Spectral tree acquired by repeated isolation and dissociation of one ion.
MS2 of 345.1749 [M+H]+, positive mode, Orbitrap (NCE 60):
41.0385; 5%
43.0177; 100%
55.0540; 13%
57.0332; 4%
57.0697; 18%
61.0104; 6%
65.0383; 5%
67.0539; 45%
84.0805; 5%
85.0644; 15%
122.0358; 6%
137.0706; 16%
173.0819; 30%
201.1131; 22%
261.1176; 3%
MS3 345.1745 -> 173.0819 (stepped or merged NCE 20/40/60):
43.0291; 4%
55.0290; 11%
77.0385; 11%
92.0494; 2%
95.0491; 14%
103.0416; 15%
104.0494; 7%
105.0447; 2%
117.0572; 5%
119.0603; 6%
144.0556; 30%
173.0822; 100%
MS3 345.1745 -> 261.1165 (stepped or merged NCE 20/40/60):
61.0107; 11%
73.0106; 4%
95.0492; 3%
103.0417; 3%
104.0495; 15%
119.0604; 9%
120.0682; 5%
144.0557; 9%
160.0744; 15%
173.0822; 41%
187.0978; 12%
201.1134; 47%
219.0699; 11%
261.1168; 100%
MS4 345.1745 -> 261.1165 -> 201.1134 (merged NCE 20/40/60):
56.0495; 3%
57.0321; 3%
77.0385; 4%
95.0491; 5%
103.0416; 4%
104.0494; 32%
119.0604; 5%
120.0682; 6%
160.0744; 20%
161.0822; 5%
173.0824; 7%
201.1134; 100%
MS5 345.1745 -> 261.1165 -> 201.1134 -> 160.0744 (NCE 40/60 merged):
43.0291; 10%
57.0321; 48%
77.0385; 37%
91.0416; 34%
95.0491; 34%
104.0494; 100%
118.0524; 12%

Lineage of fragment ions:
C18H25N4OS+ -(C9H16OS)-> C9H9N4+
C18H25N4OS+ -(C5H8O)-> C13H17N4S+ -(C2H4S)-> C11H13N4+ -(C3H5)-> C8H8N4+
- Deduce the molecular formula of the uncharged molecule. C18H24N4OS
- Proposed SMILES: CC1CN(c2nnc(-c3ccccc3)n2CC2CCCO2)CCS1
